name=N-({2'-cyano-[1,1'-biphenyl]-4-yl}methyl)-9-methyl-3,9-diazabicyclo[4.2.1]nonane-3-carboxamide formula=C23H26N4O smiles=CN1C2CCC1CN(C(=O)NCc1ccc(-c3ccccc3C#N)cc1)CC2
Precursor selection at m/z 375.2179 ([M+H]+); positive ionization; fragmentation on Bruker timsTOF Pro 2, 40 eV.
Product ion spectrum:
81.0704 : 2.1 <C6H9+>; 98.0972 : 3.7 <C6H12N+>; 99.0557 : 5.5 <C4H7N2O+>; 110.0970 : 2.6 <C7H12N+>; 111.0558 : 12.3 <C5H7N2O+>; 113.0714 : 5.6 <C5H9N2O+>; 125.0715 : 7.2; 139.1235 : 4.8 <C8H15N2+>; 141.1390 : 5.9 <C8H17N2+>; 152.0950 : 4.0 <C8H12N2O+>; 167.1183 : 100.0 <C9H15N2O+>; 192.0813 : 12.0 <C14H10N+>
